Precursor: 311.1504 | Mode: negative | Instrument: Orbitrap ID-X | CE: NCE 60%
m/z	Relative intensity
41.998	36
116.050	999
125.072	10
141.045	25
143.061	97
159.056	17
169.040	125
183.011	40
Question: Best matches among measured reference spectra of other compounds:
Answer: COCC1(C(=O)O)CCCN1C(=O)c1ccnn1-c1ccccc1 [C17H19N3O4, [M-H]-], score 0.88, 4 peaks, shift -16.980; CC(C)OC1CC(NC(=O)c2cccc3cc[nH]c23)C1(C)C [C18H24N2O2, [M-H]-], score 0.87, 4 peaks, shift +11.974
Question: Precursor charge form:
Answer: [M-H]-
Question: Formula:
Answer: C17H20N4O2
Question: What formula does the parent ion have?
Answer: C17H19N4O2-
Question: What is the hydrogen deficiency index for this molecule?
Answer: 10
Question: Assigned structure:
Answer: C1CN(C(C)=O)CCC1NC(=O)c1ccccc1-c1cn[nH]c1
